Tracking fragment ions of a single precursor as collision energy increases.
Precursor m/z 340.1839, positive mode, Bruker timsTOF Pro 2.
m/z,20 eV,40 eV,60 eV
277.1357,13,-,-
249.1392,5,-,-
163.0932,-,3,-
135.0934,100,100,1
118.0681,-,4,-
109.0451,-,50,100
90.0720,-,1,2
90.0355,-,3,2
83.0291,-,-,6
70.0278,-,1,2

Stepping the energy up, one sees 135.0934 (C5H12FN2O+) lose its lead to 109.0451 (C7H6F+).
1. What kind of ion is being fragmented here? [M+H]+
2. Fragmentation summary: 277.1357 C15H18FN2O2+; 135.0934 C5H12FN2O+; 109.0451 C7H6F+
3. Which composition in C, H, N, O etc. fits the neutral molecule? C17H23F2N3O2
4. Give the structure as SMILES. CC(NC(=O)NCC1(c2ccc(F)cc2)CCC1)C(=O)NCCF
